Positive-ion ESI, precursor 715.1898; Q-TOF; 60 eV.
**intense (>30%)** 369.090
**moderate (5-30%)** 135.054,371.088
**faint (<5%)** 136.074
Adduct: [2M+Na]+
Formula: C14H19FN2O5S
Fragments: 136.074 C6H11NNaO+, 135.054 C5H8N2NaO+
Rdbe: 6
Smiles: COCC1(C(N)=O)CCCN1S(=O)(=O)c1ccc(F)c(OC)c1
Name: 1-(4-fluoro-3-methoxybenzenesulfonyl)-2-(methoxymethyl)pyrrolidine-2-carboxamide
